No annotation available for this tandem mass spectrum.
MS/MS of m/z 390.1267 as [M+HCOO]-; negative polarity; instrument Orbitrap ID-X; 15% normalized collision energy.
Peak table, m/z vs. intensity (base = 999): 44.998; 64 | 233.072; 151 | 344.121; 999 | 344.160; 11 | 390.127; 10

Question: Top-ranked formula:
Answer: C18H17F2N3O2
Question: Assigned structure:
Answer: Cc1cc(N2CCC(NC(=O)Nc3ccc(F)cc3)C2=O)ccc1F
Question: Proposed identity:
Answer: 3-[1-(4-FLUORO-3-METHYLPHENYL)-2-OXOPYRROLIDIN-3-YL]-1-(4-FLUOROPHENYL)UREA
